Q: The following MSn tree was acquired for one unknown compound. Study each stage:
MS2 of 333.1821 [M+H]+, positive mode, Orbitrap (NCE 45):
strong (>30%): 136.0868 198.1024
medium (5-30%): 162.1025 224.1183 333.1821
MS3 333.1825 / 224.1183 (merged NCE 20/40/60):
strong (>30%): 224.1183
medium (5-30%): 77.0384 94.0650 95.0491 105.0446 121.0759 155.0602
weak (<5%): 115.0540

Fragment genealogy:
C19H21N6+, minus C5H7N3 gives C14H14N3+
Question: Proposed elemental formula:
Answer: C19H20N6
Question: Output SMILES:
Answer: Cc1ccnc(N2CCN(c3ccc(-c4ccccc4)nn3)CC2)n1
